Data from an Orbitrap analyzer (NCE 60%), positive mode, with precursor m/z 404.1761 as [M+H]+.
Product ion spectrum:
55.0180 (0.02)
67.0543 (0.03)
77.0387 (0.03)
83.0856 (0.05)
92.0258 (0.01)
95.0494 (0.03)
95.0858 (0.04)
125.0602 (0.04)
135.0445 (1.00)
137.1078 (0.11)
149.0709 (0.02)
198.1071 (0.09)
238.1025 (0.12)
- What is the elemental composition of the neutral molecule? C19H25N5O3S
- What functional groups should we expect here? amide, methoxy, thioether, benzene ring
- SMILES: COc1ccc(C(=O)NNC(=O)CSc2nnc(C3CCCCC3)n2C)cc1
